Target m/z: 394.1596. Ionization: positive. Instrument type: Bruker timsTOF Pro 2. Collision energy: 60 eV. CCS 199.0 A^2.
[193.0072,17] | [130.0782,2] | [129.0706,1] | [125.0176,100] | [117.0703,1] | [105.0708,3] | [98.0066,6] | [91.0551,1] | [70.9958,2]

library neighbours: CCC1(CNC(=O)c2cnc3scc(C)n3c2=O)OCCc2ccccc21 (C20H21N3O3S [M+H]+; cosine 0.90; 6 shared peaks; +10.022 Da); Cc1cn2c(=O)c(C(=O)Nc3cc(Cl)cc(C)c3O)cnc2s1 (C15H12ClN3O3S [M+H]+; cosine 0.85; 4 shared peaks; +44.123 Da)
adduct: [M+H]+
formula: C22H23N3O2S
smiles: Cc1ccccc1C1CC(N(C(=O)c2cnc3scc(C)n3c2=O)C2CC2)C1
